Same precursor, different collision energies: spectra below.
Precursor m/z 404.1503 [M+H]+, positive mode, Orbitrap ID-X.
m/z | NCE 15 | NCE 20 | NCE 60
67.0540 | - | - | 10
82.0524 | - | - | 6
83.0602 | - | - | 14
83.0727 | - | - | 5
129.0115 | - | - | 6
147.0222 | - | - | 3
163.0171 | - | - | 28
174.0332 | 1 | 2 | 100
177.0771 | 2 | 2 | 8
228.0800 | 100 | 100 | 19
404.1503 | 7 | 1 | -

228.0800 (C9H14N3O2S+) dominates at low energy and 174.0332 (C5H8N3O2S+) at high energy.
Question: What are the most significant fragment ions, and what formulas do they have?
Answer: 228.0800 C9H14N3O2S+; 174.0332 C5H8N3O2S+; 83.0602 C4H7N2+
Question: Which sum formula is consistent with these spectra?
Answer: C17H21N7O3S
Question: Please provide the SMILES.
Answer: Cn1cc(-c2cnc(OC3CCN(S(=O)(=O)c4nccn4C)CC3)nc2)cn1
Question: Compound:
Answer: 2-({1-[(1-methyl-1H-imidazol-2-yl)sulfonyl]piperidin-4-yl}oxy)-5-(1-methyl-1H-pyrazol-4-yl)pyrimidine
